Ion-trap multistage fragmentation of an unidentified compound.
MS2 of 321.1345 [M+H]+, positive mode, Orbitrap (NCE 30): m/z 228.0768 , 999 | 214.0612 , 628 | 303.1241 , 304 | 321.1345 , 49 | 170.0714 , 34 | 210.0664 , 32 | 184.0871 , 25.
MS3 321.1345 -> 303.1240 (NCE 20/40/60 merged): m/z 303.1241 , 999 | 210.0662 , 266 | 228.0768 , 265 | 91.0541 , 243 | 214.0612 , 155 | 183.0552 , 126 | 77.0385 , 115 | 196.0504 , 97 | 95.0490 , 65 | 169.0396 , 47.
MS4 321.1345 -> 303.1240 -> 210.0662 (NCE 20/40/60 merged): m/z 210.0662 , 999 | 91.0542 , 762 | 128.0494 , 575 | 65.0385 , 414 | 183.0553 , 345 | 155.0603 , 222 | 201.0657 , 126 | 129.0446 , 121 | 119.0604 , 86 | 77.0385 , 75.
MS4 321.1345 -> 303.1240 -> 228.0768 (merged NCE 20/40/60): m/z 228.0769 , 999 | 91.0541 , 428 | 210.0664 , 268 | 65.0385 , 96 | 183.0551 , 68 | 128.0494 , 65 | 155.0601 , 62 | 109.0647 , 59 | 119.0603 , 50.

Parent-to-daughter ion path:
C18H17N4O2+ -(H2O)-> C18H15N4O+ -(C6H7N)-> C12H8N3O+
1. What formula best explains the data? C18H16N4O2
2. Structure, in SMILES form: Cc1ccc(NC(=O)c2[nH]cnc2C(=O)Nc2ccccc2)cc1
